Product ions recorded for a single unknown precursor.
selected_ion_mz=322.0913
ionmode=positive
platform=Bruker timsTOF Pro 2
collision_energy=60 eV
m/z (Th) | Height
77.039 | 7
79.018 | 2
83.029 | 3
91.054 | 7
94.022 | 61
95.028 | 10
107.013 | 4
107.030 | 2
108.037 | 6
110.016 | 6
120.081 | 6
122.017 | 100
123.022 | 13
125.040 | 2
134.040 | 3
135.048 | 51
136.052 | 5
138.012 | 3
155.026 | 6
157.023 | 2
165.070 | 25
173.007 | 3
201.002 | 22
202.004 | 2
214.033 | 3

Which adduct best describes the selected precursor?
[M+H]+
What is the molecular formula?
C16H16FNO3S
Common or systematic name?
2-fluoro-5-methanesulfonyl-N-methyl-N-(3-methylphenyl)benzamide
Structure, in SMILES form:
Cc1cccc(N(C)C(=O)c2cc(S(C)(=O)=O)ccc2F)c1
